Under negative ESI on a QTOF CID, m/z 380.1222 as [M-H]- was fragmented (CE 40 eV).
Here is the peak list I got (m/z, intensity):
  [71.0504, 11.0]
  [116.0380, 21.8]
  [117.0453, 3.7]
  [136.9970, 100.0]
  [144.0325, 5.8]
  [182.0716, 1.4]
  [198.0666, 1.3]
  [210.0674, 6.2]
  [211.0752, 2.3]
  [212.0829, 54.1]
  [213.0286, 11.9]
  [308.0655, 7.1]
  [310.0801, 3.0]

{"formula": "C18H18F3N3O3", "name": "N-{7,7-dimethyl-2-oxabicyclo[3.2.0]heptan-6-yl}-4-[5-(trifluoromethyl)-1,2,4-oxadiazol-3-yl]benzamide", "smiles": "CC1(C)C(NC(=O)c2ccc(-c3noc(C(F)(F)F)n3)cc2)C2CCOC21"}
